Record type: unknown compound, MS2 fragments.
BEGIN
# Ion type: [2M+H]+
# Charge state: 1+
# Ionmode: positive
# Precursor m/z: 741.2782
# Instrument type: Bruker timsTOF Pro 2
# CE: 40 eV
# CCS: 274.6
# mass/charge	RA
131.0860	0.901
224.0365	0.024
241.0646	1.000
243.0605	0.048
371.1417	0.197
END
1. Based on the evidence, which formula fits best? C20H22N2O3S
2. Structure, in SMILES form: Cc1cccc2c1CCC2NC(=O)c1cc2c(c(S(N)(=O)=O)c1)CCC2
3. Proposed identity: N-(4-methyl-2,3-dihydro-1H-inden-1-yl)-7-sulfamoyl-2,3-dihydro-1H-indene-5-carboxamide
